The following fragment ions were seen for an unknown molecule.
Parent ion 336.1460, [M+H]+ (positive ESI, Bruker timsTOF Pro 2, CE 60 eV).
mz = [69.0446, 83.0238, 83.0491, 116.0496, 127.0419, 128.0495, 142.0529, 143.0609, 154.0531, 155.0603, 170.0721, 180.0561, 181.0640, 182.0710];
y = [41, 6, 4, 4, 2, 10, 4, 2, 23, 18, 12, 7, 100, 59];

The [M+H]+ assignment implies a neutral mass of 336.1460 - 1.0073 = 335.1387 Da.
Candidates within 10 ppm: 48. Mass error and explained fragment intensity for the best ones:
C18H17N5O2 +1.5 ppm, 100%
C15H18FN5O3 -1.9 ppm, 98%
C16H22N3O3P -3.4 ppm, 98%
C15H21N5O2S -8.6 ppm, 98%
Parsimony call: C18H17N5O2 (+1.5 ppm, RDBE 13) beats C15H18FN5O3, which covers the fragments equally but needs more heteroatom kinds.
Reading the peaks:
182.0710 C11H8N3+, loss of C7H10N2O2
180.0561 C11H6N3+, loss of C7H12N2O2
170.0721 C10H8N3+, loss of C8H10N2O2
155.0603 C10H7N2+, loss of C8H11N3O2
154.0531 C10H6N2+, loss of C8H12N3O2
128.0495 C9H6N+, loss of C9H12N4O2
69.0446 C3H5N2+, loss of C15H13N3O2
Q: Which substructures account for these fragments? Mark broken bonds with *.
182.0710 *CNc1c(C#N)cnc2ccccc12
180.0561 *CNc1c(C#N)cnc2ccccc12
170.0721 *Nc1c(C#N)cnc2ccccc12
155.0603 *c1c(C#N)cnc2ccccc12
We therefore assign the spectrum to Cc1noc(C2OCCC2CNc2c(C#N)cnc3ccccc23)n1, a compound of formula C18H17N5O2.
